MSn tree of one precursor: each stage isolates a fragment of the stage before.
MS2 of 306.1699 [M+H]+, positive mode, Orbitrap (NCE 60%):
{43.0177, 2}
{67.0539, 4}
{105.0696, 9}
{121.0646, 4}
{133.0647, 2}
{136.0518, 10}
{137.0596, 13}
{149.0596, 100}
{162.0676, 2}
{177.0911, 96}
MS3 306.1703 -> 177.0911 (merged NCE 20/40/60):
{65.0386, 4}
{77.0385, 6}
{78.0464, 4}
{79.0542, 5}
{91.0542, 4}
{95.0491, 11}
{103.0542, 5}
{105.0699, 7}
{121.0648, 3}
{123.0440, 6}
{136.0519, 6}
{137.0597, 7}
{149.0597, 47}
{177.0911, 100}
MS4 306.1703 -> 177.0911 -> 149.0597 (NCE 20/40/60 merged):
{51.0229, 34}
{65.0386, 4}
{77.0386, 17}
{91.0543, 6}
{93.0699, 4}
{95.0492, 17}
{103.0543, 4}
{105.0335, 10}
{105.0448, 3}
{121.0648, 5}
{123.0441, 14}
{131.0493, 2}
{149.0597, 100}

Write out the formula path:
C17H24NO4+ -(C6H11NO2)-> C11H13O2+ -(C2H4)-> C9H9O2+
Formula: C17H23NO4
Smiles: CC(C)(C(=O)NC1CCOCC1)c1ccc2c(c1)OCCO2
